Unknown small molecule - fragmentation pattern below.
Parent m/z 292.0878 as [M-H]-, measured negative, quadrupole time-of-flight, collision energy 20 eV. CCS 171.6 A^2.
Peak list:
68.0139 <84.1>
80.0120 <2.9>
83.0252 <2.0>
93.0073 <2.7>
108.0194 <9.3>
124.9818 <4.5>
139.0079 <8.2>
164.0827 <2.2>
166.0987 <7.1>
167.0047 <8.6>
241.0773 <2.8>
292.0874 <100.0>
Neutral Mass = 293.0946
Precursor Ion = C12H14N5O2S-
Fragments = 167.0047 C5H3N4OS-, 139.0079 C4H3N4S-, 68.0139 C3H2NO-
Formula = C12H15N5O2S
Rdbe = 8
Groups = lactam; aniline nitrogen
Name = 4-{[5-(1,2-oxazol-3-yl)-1,3,4-thiadiazol-2-yl]amino}-1-(propan-2-yl)pyrrolidin-2-one
Smiles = C1(Nc2nnc(-c3ccon3)s2)CC(=O)N(C(C)C)C1
